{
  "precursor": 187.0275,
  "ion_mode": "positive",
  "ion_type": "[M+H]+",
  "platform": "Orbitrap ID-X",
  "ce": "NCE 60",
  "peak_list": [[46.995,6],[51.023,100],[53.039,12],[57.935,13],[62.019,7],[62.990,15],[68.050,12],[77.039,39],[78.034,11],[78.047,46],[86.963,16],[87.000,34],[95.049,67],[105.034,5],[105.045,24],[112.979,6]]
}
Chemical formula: C7H7ClN2O2
Structure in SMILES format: O=C(O)c1n[nH]c(C2CC2)c1Cl
